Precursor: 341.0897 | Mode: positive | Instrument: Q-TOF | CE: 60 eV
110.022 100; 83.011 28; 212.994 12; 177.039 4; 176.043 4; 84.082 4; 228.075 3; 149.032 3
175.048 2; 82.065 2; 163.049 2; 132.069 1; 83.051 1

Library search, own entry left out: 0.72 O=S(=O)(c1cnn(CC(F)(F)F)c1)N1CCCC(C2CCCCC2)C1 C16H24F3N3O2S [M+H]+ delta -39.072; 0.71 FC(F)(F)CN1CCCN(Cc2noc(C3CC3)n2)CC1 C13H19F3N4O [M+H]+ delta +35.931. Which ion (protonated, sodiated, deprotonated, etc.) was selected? [M+H]+. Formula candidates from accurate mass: C14H17FN4OS2 (-1.1 ppm), C11H15F3N4O3S (+2.1 ppm), C17H16N4S2 (+2.3 ppm), C12H22FN2O2PS2 (-5.9 ppm), C11H13ClN8O3 (+7.4 ppm); 100 CHNOPSFCl formulas within 10 ppm. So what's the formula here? C11H15F3N4O3S. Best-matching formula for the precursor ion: C11H16F3N4O3S+. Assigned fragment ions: 212.994 C5H4F3N2O2S+; 84.082 C5H10N+; 83.011 C2H2F3+. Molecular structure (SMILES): CC1CN(S(=O)(=O)c2cnn(CC(F)(F)F)c2)CC1C(N)=O.
